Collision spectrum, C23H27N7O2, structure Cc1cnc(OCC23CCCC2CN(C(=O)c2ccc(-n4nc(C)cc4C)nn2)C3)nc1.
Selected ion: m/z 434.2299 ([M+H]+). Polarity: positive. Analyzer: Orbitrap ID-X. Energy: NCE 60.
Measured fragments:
peak 67.054 19 <C5H7+>,
peak 79.054 26 <C6H7+>,
peak 91.054 13 <C7H7+>,
peak 95.060 46 <C5H7N2+>,
peak 107.085 19 <C8H11+>,
peak 111.055 42 <C5H7N2O+>,
peak 122.071 39 <C6H8N3+>,
peak 145.076 20 <C9H9N2+>,
peak 173.071 65 <C10H9N2O+>,
peak 219.088 100,
peak 230.104 8 <C11H12N5O+>,
peak 324.182 11 <C18H22N5O+>
